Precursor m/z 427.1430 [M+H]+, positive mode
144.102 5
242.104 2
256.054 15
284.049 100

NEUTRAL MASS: 426.1362
FORMULA: C21H22N4O4S
FRAGMENTS: 284.049 C14H10N3O2S+; 256.054 C13H10N3OS+; 144.102 C7H14NO2+
RDBE: 13
SMILES: Cc1nn(CC(=O)N2CCC3(CC2)OCCO3)c(=O)c2nc(-c3ccccc3)sc12
INSTRUMENT: Orbitrap ID-X
COLLISION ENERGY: NCE 20%
